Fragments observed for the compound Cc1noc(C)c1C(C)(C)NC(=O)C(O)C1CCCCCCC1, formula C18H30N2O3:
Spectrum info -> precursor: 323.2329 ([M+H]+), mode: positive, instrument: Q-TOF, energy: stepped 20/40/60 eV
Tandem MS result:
79.0547 3 C6H7+
80.0501 5 C5H6N+
81.0580 4 C5H7N+
96.0816 40 C6H10N+
138.0924 100 C8H12NO+
168.1393 5 C10H18NO+
186.1495 8 C10H20NO2+
323.2336 74 C18H31N2O3+
CCS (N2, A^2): 182.3
